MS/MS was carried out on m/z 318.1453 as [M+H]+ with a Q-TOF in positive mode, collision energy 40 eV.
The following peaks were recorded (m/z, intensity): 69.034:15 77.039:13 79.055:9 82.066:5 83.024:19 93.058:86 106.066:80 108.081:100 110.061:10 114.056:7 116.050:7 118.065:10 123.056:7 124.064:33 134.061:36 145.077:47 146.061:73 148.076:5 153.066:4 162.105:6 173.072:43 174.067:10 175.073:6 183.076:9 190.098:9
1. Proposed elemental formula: C16H19N3O4
2. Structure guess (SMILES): COC(=O)CC(C)c1nc(CC(=O)N(C)c2ccccc2)no1
3. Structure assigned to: methyl 3-(3-{[methyl(phenyl)carbamoyl]methyl}-1,2,4-oxadiazol-5-yl)butanoate
